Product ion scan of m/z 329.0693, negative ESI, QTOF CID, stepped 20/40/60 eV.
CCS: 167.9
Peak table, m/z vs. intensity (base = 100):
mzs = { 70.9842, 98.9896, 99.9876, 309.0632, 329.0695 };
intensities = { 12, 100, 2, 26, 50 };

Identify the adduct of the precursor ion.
[M-H]-
State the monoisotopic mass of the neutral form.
330.0762
Formula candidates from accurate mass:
C13H13F3N4OS (+1.1 ppm), C8H17ClFN6O3P (-2.0 ppm), C14H14F3N2O2P (+6.3 ppm), C9H13F3N4O6 (-6.5 ppm), C17H14O7 (+7.9 ppm); 85 CHNOPSFCl formulas within 10 ppm
Molecular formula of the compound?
C13H13F3N4OS
Interpreted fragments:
309.0632 C13H11F2N4OS-
Detected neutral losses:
FH (hydrogen fluoride) to 309.0632
Which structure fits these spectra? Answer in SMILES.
CN(CC(F)(F)F)C(=O)c1ccc(CSc2nnc[nH]2)cc1
Known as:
N-methyl-4-[(4H-1,2,4-triazol-3-ylsulfanyl)methyl]-N-(2,2,2-trifluoroethyl)benzamide
